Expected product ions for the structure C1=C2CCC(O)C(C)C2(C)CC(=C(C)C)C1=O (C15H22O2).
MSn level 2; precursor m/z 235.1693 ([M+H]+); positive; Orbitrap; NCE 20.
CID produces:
m/z (Th): 95.0856, 97.0649, 123.0805, 137.0964, 147.0807, 161.0963, 163.1121, 175.1122, 189.1641, 199.1485, 217.1592, 235.1698
norm. int.: 11, 3, 12, 7, 10, 11, 3, 7, 7, 4, 38, 100
